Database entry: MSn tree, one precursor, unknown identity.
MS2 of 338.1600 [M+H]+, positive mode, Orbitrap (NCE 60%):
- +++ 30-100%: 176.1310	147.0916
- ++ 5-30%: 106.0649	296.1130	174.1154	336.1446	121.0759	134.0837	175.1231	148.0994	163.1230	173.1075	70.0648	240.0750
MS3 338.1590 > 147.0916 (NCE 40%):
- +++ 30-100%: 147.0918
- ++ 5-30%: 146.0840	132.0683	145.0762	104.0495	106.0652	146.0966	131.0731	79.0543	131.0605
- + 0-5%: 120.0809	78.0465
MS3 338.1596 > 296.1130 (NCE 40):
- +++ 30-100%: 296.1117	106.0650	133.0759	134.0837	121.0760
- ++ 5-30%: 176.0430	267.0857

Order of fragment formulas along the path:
C16H19F3N5+ -(C7H8F3N3)-> C9H11N2+
C16H19F3N5+ -(C3H6)-> C13H13F3N5+
{"formula": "C16H18F3N5", "smiles": "Cc1cc(CNc2nccc(C(F)(F)F)n2)cc(N2CCCC2)n1"}
